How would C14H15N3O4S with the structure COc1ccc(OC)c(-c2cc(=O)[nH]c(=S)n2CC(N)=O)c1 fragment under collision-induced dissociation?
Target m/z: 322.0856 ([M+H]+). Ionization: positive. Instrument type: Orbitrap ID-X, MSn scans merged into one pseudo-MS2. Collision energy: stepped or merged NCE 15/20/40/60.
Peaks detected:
{"m_z": [91.0542, 121.0648, 139.0755, 151.0755, 218.0815, 246.0460, 277.0644, 305.0592],
 "ab": [180, 576, 126, 999, 172, 308, 184, 686]}
